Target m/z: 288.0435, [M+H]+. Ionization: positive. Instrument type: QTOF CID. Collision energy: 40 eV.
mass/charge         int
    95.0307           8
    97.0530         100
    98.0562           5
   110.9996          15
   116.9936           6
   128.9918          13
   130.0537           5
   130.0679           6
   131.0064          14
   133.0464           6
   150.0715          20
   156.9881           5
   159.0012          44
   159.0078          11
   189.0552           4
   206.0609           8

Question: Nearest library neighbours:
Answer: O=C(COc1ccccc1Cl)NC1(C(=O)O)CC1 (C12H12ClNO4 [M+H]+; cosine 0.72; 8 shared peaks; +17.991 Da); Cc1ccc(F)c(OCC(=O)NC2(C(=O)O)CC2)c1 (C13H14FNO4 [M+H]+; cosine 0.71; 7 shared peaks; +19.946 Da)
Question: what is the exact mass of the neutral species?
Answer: 287.0361
Question: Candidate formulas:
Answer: C12H11ClFNO4 (+0.6 ppm), C8H16Cl2N3O2P (+1.8 ppm), C7H12Cl2FN5O2 (+3.5 ppm), C12H14ClNO3S (-7.2 ppm); 47 CHNOPSFCl formulas within 10 ppm
Question: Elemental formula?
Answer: C12H11ClFNO4
Question: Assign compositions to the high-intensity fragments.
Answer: 159.0012 C7H5ClFO+; 131.0064 C6H5ClF+; 128.9918 C6H3ClF+; 110.9996 C6H4Cl+; 97.0530 C5H7NO+
Question: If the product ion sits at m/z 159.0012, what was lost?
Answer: C5H7NO3
Question: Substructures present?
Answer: carboxylic acid, amide, benzene ring, aryl fluoride, aryl chloride
Question: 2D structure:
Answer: O=C(COc1ccc(F)cc1Cl)NC1(C(=O)O)CC1
